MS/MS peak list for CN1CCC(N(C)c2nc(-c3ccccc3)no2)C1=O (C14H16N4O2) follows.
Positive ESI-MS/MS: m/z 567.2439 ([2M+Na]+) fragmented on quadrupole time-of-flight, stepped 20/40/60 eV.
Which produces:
strong (>30%): 230.1290 [C13H16N3O+] 295.1165 [C14H16N4NaO2+]
medium (5-30%): 96.0442 [C5H6NO+] 159.0925
weak (<5%): 176.0787 [C7H11N3NaO+] 202.1346 [C12H16N3+]
